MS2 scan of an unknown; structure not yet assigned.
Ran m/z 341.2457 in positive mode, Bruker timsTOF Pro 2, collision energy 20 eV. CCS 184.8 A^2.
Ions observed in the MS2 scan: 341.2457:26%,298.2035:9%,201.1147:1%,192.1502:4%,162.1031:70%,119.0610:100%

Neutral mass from [M+H]+: 341.2457 - 1.0073 = 340.2384 Da.
Neutral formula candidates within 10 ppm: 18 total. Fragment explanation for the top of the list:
C16H29FN6O -0.8 ppm, 94%
C19H28N6 +2.6 ppm, 99%
C15H33FN2O5 +3.2 ppm, 5%
C16H32N6S -7.3 ppm, 94%
The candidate C19H28N6 wins on explained fragment intensity; error +2.6 ppm, RDBE 9.
Observed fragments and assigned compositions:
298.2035 C17H24N5+, loss of C2H5N
192.1502 C11H18N3+, loss of C8H11N3
162.1031 C9H12N3+, loss of C10H17N3
119.0610 C7H7N2+, loss of C12H22N4
Interpreted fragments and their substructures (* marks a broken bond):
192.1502 *CC1CCCN(C)C1c1ccnn1C
162.1031 *CN(C)Cc1cc(C#N)n(C)c1
119.0610 *Cc1cc(C#N)n(C)c1
Correct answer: CN(Cc1cc(C#N)n(C)c1)CC1CCCN(C)C1c1ccnn1C with formula C19H28N6
